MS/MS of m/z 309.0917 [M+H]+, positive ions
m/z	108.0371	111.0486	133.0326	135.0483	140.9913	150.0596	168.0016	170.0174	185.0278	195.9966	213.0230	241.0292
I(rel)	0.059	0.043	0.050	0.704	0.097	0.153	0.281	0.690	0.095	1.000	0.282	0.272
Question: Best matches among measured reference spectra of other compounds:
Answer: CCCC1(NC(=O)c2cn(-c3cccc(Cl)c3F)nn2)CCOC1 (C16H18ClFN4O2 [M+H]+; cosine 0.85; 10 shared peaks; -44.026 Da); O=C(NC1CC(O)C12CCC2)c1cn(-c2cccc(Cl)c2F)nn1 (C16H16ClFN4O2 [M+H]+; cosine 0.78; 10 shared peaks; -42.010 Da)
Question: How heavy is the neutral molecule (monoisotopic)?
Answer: 308.0840
Question: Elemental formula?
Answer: C14H14ClFN4O
Question: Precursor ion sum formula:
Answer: C14H15ClFN4O+
Question: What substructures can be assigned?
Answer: amide; benzene ring; aryl fluoride; aryl chloride
Question: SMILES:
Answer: CC1(NC(=O)c2cn(-c3cccc(Cl)c3F)nn2)CCC1
Question: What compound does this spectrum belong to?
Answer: 1-(3-chloro-2-fluorophenyl)-N-(1-methylcyclobutyl)-1H-1,2,3-triazole-4-carboxamide
Question: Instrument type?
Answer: Bruker timsTOF Pro 2
Question: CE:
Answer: 20/40/60 eV combined
Question: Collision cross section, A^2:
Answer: 250.7
